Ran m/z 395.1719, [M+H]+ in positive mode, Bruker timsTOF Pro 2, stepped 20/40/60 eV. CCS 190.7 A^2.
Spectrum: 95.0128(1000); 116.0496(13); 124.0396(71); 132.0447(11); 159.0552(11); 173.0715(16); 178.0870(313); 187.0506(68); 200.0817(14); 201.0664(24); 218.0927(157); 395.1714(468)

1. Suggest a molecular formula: C21H22N4O4
2. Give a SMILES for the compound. Cc1noc2nc(C3CC3)cc(C(=O)NC3CCN(C(=O)c4ccco4)CC3)c12
